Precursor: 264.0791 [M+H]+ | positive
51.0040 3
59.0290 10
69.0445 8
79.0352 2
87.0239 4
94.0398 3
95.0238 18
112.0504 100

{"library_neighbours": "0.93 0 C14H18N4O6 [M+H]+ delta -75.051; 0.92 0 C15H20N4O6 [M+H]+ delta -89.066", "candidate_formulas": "C9H11F2N3O4 (+0.2 ppm), C11H15ClFNO3 (-2.4 ppm), C13H14NO3P (+2.6 ppm); 14 CHNOPSFCl formulas within 5 ppm", "formula": "C9H11F2N3O4", "smiles": "Nc1ccn(C2OC(CO)C(O)C2(F)F)c(=O)n1", "name": "gemcitabine", "main_family": "Trichocomaceae", "instrument": "Orbitrap ID-X", "collision_energy": "60% (normalized)"}
